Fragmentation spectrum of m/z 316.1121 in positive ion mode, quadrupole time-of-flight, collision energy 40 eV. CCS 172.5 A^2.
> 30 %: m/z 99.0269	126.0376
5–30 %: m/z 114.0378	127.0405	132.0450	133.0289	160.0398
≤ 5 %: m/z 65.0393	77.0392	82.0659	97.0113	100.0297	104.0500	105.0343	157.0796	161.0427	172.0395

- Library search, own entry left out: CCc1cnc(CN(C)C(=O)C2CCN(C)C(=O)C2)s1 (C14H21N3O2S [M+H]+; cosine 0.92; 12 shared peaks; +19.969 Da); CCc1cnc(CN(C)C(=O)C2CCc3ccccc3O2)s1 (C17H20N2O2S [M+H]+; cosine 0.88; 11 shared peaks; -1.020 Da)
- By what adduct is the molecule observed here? [M+H]+
- Neutral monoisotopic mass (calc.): 315.1041
- Formula: C16H17N3O2S
- Give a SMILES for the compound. CCc1cnc(CN(C)C(=O)Cc2noc3ccccc23)s1
